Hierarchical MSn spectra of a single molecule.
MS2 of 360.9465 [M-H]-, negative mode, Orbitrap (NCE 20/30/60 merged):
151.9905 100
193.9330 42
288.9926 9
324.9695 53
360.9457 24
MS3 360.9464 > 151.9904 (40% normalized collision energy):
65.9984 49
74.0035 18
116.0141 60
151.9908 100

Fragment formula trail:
C14H9Cl4N2O- -(C7H6Cl3N)-> C7H3ClNO-
Which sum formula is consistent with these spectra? C14H10Cl4N2O
SMILES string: CC(=NNc1c(Cl)cc(Cl)cc1Cl)c1cc(Cl)ccc1O
Name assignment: Mitochondrial Fusion Promoter M1
